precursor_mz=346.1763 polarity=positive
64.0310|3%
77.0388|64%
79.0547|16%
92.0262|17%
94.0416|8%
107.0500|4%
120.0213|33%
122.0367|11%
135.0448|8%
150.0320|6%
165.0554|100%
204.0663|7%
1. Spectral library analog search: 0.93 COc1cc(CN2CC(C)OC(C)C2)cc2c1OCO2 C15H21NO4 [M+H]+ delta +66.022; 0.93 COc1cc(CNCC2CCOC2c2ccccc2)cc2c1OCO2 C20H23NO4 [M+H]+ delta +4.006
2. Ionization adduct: [M+H]+
3. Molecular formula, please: C18H23N3O4
4. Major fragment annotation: 204.0663 C11H10NO3+, 165.0554 C9H9O3+, 135.0448 C8H7O2+, 107.0500 C7H7O+, 79.0547 C6H7+, 77.0388 C6H5+, 64.0310 C5H4+
5. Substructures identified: methoxy, secondary amine, benzene ring, pyrazole
6. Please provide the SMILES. COc1cc(CNC2CCCOC2c2cnn(C)c2)cc2c1OCO2
7. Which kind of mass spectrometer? Bruker timsTOF Pro 2
8. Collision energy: 60 eV
9. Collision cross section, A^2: 182.4
